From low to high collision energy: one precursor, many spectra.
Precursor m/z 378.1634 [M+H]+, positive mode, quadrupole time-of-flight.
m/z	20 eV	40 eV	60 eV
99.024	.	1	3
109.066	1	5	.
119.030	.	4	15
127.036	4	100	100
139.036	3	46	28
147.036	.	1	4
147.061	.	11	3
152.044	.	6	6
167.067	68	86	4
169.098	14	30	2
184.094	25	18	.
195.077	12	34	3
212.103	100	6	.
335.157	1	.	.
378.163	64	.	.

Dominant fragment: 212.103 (C9H14N3O3+) at low energy, 127.036 (C7H5F2+) at high energy.
Major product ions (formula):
212.103 C9H14N3O3+, 195.077 C9H11N2O3+, 184.094 C10H12F2N+, 169.098 C8H13N2O2+, 167.067 C10H9F2+, 139.036 C8H5F2+, 127.036 C7H5F2+
Based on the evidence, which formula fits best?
C19H21F2N3O3
Can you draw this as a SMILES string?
O=C(NCC1(c2ccc(F)cc2F)CC1)Nc1cc(C2CCOCC2)on1
